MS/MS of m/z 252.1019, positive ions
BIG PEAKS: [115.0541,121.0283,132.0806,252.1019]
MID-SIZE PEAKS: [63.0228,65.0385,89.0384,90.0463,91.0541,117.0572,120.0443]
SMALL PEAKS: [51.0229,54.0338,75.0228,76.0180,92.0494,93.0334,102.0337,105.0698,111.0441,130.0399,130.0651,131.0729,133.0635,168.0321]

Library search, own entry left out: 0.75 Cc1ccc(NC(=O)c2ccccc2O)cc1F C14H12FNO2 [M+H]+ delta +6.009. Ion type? [M+H]+. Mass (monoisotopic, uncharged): 251.0946. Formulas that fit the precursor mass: C16H13NO2 (0.0 ppm), C8H14F5NO2 (+0.6 ppm), C11H16F3NS (-3.7 ppm), C10H19Cl2N3 (-3.9 ppm); 11 CHNOPSFCl formulas within 5 ppm. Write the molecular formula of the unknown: C16H13NO2. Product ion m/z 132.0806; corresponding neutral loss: C7H4O2. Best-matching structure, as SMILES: Oc1ccccc1C1=NC2c3ccccc3CC2O1. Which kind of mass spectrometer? Orbitrap ID-X, MSn scans merged into one pseudo-MS2. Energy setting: NCE 20/30/40/45/60 merged.
